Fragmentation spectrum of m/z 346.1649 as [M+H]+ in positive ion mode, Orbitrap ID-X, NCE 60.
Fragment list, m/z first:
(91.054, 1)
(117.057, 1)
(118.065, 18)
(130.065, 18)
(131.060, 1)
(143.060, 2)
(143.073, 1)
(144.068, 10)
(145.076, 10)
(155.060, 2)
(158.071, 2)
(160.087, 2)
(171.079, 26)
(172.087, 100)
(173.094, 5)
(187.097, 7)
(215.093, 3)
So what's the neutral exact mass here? 345.1590. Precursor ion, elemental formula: C20H20N5O+. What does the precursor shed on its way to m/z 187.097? C10H9NO. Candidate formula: C20H19N5O. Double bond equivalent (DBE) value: 14. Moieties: amide; benzene ring; pyridine; indole; pyrazole. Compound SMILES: Cn1nccc1-c1ccc(CNC(=O)Cn2ccc3ccccc32)cn1.
